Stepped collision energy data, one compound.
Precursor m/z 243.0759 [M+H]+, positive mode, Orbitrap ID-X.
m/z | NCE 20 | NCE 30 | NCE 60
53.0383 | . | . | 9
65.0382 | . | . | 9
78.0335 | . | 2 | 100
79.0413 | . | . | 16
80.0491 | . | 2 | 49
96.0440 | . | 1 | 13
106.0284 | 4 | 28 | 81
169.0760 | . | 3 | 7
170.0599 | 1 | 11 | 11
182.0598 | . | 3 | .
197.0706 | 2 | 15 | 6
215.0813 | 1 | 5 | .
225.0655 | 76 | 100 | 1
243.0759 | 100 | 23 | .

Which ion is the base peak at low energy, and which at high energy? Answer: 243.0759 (C13H11N2O3+) and 78.0335 (C5H4N+), respectively.
- Based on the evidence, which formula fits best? C13H10N2O3
- SMILES: O=C(O)c1cccc(NC(=O)c2cccnc2)c1
- Compound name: 3-[(pyridin-3-ylcarbonyl)amino]benzoic acid
